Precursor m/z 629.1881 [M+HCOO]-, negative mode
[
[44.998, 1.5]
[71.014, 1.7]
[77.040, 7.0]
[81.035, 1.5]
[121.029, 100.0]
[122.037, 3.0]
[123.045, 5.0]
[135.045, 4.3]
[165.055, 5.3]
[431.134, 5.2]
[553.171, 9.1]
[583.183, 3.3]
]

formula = C30H32O12
neutral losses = CH2O2 (formic acid from the adduct) to 583.183
np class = Terpenoids / Monoterpenoids
groups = ester, alcohol, glycoside, benzene ring
smiles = CC12CC3(O)OC(O1)C1(COC(=O)c4ccccc4)C3CC21OC1OC(COC(=O)c2ccccc2)C(O)C(O)C1O
name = Benzoylpaeoniflorin
main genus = Paeonia
instrument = Orbitrap ID-X, MSn scans merged into one pseudo-MS2
collision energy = merged NCE 15/20/40/60
